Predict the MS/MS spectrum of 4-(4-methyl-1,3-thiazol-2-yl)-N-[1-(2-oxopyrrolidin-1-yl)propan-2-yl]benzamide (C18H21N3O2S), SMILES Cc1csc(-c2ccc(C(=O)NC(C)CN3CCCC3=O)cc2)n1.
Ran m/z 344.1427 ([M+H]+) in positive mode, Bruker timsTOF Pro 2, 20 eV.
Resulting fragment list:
faint (up to 5%)	204.0291
moderate (5 to 30%)	126.0920 [C7H12NO+]
intense (over 30%)	202.0327 [C11H8NOS+], 125.1082 [C7H13N2+], 344.1427 [C18H22N3O2S+]
Collision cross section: 189.7
